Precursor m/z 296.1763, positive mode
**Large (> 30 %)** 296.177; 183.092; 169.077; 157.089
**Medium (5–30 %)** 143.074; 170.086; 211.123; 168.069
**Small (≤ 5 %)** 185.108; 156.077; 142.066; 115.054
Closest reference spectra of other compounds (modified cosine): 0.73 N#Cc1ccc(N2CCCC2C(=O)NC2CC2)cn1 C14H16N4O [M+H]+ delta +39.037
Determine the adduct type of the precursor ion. [M+H]+
Molecular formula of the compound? C18H21N3O
Can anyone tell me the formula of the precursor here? C18H22N3O+
Annotate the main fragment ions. 183.092 C12H11N2+, 169.077 C11H9N2+, 143.074 C10H9N+
Unsaturation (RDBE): 10
Molecular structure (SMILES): Cc1ccc2nccc(N3CCCC3C(=O)NC3CC3)c2c1
Instrument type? Bruker timsTOF Pro 2
CE: 20/40/60 eV combined
CCS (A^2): 170.2
